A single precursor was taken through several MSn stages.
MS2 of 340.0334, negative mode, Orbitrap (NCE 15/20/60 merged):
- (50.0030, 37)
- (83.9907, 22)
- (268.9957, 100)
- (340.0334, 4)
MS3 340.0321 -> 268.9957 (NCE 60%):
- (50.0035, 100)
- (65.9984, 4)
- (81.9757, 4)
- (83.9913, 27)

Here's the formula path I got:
C14H12ClFN3O2S- -(C3H5NO)-> C11H7ClFN2OS-
Adduct	[M-H]-
Formula	C14H13ClFN3O2S
Smiles	CCNC(=O)c1nc(C(=O)NCc2ccc(F)c(Cl)c2)cs1
